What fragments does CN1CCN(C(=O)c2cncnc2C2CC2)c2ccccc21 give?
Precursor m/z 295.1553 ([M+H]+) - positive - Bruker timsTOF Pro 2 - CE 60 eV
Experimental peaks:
peak_mz | Height [%]
----- | -----
92.037 | 54
92.050 | 81
119.061 | 78
131.061 | 100
166.066 | 81
167.072 | 77
193.077 | 54
195.077 | 68
207.091 | 77
208.088 | 55
210.087 | 46
221.072 | 58
235.088 | 57
252.114 | 53
CCS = 168.9
